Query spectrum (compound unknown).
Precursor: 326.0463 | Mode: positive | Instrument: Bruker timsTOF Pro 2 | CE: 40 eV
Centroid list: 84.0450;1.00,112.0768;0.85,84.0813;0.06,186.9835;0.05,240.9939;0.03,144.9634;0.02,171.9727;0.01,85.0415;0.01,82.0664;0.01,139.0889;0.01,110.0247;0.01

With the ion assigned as [M+H]+, the free molecule has mass 326.0463 - 1.0073 = 325.0390.
Accurate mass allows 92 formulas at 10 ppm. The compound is C14H13Cl2N3O2 (+1.7 ppm, 9 rings plus double bonds).
My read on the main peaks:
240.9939 C10H7Cl2N2O+, loss of C4H7NO
186.9835 C7H5Cl2N2+, loss of C7H9NO2
112.0768 C6H10NO+, loss of C8H4Cl2N2O
84.0813 C5H10N+, loss of C9H4Cl2N2O2
84.0450 C4H6NO+, loss of C10H8Cl2N2O
Fragment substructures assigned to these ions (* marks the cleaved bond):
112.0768 *C1CC(=O)N(CC)C1
Correct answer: CCN1CC(c2nc(-c3cc(Cl)cc(Cl)c3)no2)CC1=O with formula C14H13Cl2N3O2
